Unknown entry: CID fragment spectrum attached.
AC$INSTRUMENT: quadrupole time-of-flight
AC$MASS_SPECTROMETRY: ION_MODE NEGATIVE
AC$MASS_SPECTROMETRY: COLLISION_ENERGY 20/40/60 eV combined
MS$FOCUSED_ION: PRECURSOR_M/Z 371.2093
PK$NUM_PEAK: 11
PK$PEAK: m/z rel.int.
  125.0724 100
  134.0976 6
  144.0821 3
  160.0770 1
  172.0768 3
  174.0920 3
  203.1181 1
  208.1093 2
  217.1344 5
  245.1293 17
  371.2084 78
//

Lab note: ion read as [M-H]-, so M = 371.2093 + 1.0073 = 372.2166 Da.
49 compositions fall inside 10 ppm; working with C20H28N4O3 (+1.2 ppm; RDBE 9).
Going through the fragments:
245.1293 C14H17N2O2-, loss of C6H10N2O
217.1344 C13H17N2O-, loss of C7H10N2O2
172.0768 C11H10NO-, loss of C9H17N3O2
134.0976 C9H12N-, loss of C11H15N3O3
125.0724 C6H9N2O-, loss of C14H18N2O2
Confirmed: Cc1cc(C)c(NC(=O)CN(C)CC(=O)Nc2cc(C(C)C)no2)c(C)c1 (C20H28N4O3).
